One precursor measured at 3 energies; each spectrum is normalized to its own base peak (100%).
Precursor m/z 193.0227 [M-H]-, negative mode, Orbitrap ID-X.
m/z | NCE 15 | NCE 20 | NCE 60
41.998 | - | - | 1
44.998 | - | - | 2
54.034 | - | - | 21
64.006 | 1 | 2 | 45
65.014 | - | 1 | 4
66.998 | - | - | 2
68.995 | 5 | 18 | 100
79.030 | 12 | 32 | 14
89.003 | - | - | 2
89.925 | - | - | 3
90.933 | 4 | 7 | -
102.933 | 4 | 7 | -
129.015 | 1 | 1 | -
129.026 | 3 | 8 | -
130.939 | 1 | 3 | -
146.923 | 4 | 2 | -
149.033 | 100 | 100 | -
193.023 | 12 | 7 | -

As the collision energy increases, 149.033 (C5H4F3N2-) gives way to 68.995 (CF3-) as the dominant ion.
- Which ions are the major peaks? 149.033 C5H4F3N2-; 79.030 C4H3N2-; 68.995 CF3-; 64.006 C3N2-
- Give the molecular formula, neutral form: C6H5F3N2O2
- Predicted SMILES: Cn1nc(C(F)(F)F)cc1C(=O)O
